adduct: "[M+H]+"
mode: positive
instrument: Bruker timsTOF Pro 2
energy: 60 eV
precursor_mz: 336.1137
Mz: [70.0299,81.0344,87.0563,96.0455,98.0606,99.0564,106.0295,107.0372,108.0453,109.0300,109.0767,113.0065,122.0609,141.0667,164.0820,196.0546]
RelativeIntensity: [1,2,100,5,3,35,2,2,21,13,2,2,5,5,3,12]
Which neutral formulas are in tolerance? C12H19F5NO2P (-2.8 ppm), C14H17N5O3S (+3.6 ppm), C9H23FN3O5PS (-4.7 ppm), C15H18N3O4P (+8.7 ppm); 70 CHNOPSFCl formulas within 10 ppm. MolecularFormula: C14H17N5O3S. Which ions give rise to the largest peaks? 196.0546 C8H10N3OS+, 141.0667 C6H9N2O2+, 109.0300 C6H5O2+, 108.0453 C6H6NO+, 99.0564 C4H7N2O+, 98.0606 C5H8NO+, 96.0455 C5H6NO+, 87.0563 C3H7N2O+. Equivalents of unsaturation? 9. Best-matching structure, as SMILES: c1(-c2ccoc2C)nnc(SC(C)C(=O)N2CCNC2=O)n1C. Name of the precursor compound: 1-(2-{[4-methyl-5-(2-methylfuran-3-yl)-4H-1,2,4-triazol-3-yl]sulfanyl}propanoyl)imidazolidin-2-one.
